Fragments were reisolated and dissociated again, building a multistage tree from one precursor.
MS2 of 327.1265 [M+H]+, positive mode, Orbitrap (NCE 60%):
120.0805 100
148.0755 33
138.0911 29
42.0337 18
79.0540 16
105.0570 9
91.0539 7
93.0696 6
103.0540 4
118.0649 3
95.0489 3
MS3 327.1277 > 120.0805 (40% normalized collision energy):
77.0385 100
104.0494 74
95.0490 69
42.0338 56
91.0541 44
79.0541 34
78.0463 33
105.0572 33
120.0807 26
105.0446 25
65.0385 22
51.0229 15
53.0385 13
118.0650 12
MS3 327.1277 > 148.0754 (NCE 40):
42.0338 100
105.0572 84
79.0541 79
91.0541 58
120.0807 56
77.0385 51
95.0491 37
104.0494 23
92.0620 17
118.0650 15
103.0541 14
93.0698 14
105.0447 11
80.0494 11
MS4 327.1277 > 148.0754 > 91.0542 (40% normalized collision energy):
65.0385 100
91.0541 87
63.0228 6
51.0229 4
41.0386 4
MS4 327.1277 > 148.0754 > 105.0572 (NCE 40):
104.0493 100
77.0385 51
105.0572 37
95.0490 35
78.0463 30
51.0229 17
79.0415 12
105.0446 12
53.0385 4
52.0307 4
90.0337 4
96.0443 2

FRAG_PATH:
C17H19N4OS+ -(C9H9N3OS)-> C8H10N+
C17H19N4OS+ -(C8H9N3S)-> C9H10NO+ -(C2H3NO)-> C7H7+
C17H19N4OS+ -(C8H9N3S)-> C9H10NO+ -(C2H3O)-> C7H7N+
State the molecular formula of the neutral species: C17H18N4OS. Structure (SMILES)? c1(C(=O)Nc2cc(-c3ccn[nH]3)sc2C)cccc(N(C)C)c1. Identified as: 3-(DIMETHYLAMINO)-N-[2-METHYL-5-(1H-PYRAZOL-5-YL)THIOPHEN-3-YL]BENZAMIDE.
